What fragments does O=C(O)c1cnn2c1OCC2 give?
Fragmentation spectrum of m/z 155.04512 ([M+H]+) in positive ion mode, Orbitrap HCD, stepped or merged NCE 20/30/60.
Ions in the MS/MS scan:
"Peak m/z","rel. int."
"155.04503","100"
"42.03366","21"
"83.06007","15"
"111.05506","12"
"137.03444","11"
"68.01275","6"
"111.01862","5"
"69.04438","5"
"70.02842","4"
"112.03903","3"
"56.04920","3"
"93.99205","3"
"43.02889","3"
"44.04930","3"
"43.01768","3"
"85.03928","2"
"68.99680","2"
